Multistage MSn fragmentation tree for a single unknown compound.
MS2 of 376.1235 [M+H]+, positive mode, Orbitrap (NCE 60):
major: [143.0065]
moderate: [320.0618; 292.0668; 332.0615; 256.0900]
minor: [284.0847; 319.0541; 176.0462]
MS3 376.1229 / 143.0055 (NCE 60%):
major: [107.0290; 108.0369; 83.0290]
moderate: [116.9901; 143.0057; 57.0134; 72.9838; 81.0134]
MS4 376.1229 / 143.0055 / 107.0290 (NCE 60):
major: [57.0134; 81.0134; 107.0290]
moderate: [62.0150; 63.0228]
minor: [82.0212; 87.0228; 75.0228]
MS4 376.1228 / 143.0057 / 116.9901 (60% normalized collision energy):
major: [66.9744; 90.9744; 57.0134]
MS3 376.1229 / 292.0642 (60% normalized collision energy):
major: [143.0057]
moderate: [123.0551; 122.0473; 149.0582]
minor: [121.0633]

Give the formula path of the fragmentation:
C19H20ClFN3O2+, minus C12H15N3O2 gives C7H5ClF+, minus ClH gives C7H4F+
C19H20ClFN3O2+, minus C12H15N3O2 gives C7H5ClF+, minus C2H2 gives C5H3ClF+
C19H20ClFN3O2+, minus C5H8O gives C14H12ClFN3O+
FORMULA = C19H19ClFN3O2
SMILES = CCOc1cc2ncnc(NCc3c(F)cccc3Cl)c2cc1OCC
